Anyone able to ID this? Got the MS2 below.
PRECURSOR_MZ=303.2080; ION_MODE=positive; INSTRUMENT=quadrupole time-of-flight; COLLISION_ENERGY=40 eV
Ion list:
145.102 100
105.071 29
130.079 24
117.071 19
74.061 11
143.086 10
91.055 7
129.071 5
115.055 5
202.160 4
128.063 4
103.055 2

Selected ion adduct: [M+H]+. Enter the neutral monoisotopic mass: 302.1994. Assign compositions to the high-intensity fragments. 145.102 C11H13+; 130.079 C10H10+; 117.071 C9H9+; 105.071 C8H9+; 74.061 C3H8NO+. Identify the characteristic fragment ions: 91.055 = benzyl/tropylium. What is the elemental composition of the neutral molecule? C18H26N2O2. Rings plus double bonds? 7. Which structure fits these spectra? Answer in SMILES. COCC(N)C(=O)N(C1CC1)C1CC(c2ccccc2C)C1.
